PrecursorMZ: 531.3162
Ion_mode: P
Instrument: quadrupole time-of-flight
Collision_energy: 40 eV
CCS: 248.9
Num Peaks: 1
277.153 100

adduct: [2M+Na]+
formula: C13H22N2O3
rdbe: 4
